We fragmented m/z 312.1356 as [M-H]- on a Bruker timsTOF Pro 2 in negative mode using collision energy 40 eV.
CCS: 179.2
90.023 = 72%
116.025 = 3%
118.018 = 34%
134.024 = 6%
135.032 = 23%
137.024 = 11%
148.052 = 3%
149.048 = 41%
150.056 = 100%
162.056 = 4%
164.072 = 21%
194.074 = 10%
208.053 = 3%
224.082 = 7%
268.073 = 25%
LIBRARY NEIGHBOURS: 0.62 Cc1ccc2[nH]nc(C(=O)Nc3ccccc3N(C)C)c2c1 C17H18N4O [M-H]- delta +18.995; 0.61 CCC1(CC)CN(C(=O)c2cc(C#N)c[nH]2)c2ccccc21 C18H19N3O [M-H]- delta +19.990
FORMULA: C17H19N3O3
FRAGMENTS: 268.073 C14H10N3O3-, 224.082 C13H10N3O-, 164.072 C9H10NO2-, 162.056 C9H8NO2-, 148.052 C7H6N3O-, 118.018 C6H2N2O-, 116.025 C6H2N3-, 90.023 C5H2N2-
SMILES: CCOc1ccc(CN(C)C(=O)c2cc(C#N)c[nH]2)cc1OC
NAME: 4-cyano-N-[(4-ethoxy-3-methoxyphenyl)methyl]-N-methyl-1H-pyrrole-2-carboxamide
